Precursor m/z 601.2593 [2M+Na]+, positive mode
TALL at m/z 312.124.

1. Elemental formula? C14H16FN5O
2. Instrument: Bruker timsTOF Pro 2
3. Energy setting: 40 eV
4. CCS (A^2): 261.6
